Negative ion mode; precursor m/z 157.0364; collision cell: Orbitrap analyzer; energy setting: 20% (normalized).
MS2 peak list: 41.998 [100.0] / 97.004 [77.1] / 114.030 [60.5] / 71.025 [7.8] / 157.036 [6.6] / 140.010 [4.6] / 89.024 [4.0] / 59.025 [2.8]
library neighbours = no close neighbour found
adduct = [M-H]-
formula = C4H6N4O3
neutral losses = H3N (ammonia) to 140.010; CHNO (isocyanic acid) to 114.030
diagnostic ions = 41.998 = cyanate
class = Azoles / Imidazoles
np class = Alkaloids / Pseudoalkaloids / Purine alkaloids
name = allantoin
smiles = NC(=O)NC1NC(=O)NC1=O
reported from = Aristolochia mollissima, Aristolochia kaempferi, Solanum lycopersicum, Rhinacanthus nasutus, among others
